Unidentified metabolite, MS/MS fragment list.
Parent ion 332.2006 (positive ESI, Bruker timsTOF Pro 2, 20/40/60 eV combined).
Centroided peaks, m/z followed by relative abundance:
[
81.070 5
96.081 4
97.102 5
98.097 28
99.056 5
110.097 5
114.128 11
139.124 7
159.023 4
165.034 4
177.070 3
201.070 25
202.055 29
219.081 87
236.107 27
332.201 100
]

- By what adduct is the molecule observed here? [M+H]+
- Molecular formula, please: C15H29N3O3S
- Deduced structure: CC1CCC(NS(=O)(=O)CC(=O)N2CCC(N)CC2C)CC1
- What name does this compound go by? 2-(4-amino-2-methylpiperidin-1-yl)-N-(4-methylcyclohexyl)-2-oxoethane-1-sulfonamide
